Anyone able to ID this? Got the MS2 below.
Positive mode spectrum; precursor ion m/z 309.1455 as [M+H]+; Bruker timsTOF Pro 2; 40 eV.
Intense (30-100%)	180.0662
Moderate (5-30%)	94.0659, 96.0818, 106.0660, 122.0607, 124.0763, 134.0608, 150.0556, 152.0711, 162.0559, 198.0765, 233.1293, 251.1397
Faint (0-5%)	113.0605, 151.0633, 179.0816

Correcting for [M+H]+, the parent compound comes out at 309.1455 - 1.0073 = 308.1382 Da.
Filtering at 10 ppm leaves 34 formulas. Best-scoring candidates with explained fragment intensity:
C15H20N2O5 +3.3 ppm, 100%
C13H22F2N2O2S +4.0 ppm, 82%
C13H17FN6O2 -4.8 ppm, 56%
C14H21N4O2P -6.5 ppm, 46%
C9H21N6O4P +6.6 ppm, 46%
Since C15H20N2O5 explains more fragment intensity than any rival, it was chosen (+3.3 ppm, RDBE 7).
How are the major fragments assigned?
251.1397 C13H19N2O3+, loss of C2H2O2
180.0662 C9H10NO3+, loss of C6H11NO2
152.0711 C8H10NO2+, loss of C7H11NO3
150.0556 C8H8NO2+, loss of C7H13NO3
122.0607 C7H8NO+, loss of C8H13NO4
Rough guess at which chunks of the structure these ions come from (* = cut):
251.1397 *C(NC(=O)c1coc(C2CCOCC2)n1)C(*)(C)C
180.0662 *C(=O)c1coc(C2CCOCC2)n1
152.0711 *c1coc(C2CCOCC2)n1
150.0556 *c1coc(C2CCOCC2)n1
Result: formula C15H20N2O5, SMILES CC1(C)COC(=O)C1NC(=O)c1coc(C2CCOCC2)n1
